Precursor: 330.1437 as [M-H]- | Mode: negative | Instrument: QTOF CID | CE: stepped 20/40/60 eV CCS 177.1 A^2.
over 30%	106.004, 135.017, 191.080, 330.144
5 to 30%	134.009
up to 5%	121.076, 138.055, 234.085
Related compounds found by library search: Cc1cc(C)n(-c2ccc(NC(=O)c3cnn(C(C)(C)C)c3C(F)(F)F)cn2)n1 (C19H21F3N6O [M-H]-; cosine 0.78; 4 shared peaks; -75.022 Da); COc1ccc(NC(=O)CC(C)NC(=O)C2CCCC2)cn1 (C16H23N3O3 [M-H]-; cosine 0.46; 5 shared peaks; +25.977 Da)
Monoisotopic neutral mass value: 331.1508
Formula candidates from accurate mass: C15H20F3N3O2 (+0.6 ppm), C17H24ClF2NO (-1.4 ppm), C13H28ClFNO3P (+9.2 ppm); 43 CHNOPSFCl formulas within 10 ppm
What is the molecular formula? C15H20F3N3O2
Top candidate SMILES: OCC1C=CC(NC(=O)c2cnn(C(C)(C)C)c2C(F)(F)F)C1
